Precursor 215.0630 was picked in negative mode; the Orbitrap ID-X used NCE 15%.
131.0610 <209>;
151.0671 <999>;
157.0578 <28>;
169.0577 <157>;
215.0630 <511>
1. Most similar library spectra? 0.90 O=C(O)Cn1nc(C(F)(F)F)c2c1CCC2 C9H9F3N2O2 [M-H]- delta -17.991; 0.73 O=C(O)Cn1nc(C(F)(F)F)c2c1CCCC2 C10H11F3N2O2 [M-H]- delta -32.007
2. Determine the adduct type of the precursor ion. [M-H]-
3. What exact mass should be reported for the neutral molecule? 216.0710
4. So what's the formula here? C9H10F2N2O2
5. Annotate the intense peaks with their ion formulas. 169.0577 C8H7F2N2-, 151.0671 C8H8FN2-, 131.0610 C8H7N2-
6. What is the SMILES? O=C(O)Cn1nc(C(F)F)c2c1CCC2
